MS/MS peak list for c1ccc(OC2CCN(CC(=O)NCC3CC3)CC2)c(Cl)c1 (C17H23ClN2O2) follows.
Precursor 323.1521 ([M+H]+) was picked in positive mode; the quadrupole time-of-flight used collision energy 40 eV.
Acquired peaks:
224.084, 100 = C12H15ClNO+;
181.042, 9 = C10H10ClO+;
146.073, 5;
141.011, 6 = C7H6ClO+;
125.016, 3 = C7H6Cl+;
98.097, 5 = C6H12N+;
97.089, 19 = C6H11N+;
96.081, 40 = C6H10N+;
84.082, 3 = C5H10N+;
82.066, 3 = C5H8N+
